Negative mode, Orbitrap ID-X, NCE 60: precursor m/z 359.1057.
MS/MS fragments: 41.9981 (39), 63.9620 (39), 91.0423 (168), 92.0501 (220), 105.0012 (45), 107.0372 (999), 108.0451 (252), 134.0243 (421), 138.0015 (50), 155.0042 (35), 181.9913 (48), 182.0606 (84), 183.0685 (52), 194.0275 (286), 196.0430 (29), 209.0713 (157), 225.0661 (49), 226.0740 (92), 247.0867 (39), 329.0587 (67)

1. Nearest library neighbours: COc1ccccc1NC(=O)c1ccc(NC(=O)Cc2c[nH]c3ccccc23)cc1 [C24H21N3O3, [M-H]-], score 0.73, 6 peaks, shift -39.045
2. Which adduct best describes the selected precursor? [M-H]-
3. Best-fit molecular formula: C18H20N2O4S
4. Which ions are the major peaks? 194.0275 C9H8NO2S-, 134.0243 C7H4NO2-, 108.0451 C6H6NO-, 107.0372 C6H5NO-, 92.0501 C6H6N-
5. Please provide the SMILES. CCOc1ccccc1NC(=O)c1ccccc1NS(=O)(=O)C1CC1
